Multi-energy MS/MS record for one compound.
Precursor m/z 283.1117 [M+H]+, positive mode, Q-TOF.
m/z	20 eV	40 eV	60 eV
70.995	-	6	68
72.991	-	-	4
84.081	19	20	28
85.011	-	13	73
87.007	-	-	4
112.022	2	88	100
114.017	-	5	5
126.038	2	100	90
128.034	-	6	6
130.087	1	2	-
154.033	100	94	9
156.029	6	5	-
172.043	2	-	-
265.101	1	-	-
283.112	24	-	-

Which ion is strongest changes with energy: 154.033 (C7H8NOS+) at the low end, 112.022 (C5H6NS+) at the high end.
{"fragments": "154.033 C7H8NOS+, 126.038 C6H8NS+, 112.022 C5H6NS+, 84.081 C5H10N+", "formula": "C13H18N2O3S", "smiles": "Cc1nc(CCC(=O)N2CCCC2(C)C(=O)O)cs1", "name": "2-methyl-1-[3-(2-methyl-1,3-thiazol-4-yl)propanoyl]pyrrolidine-2-carboxylic acid"}
